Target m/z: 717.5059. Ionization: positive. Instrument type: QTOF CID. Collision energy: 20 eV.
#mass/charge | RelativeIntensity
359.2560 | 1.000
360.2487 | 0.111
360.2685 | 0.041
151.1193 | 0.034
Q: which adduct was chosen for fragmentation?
[2M+H]+
Determine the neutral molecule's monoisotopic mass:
358.2481
Formula:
C19H30N6O
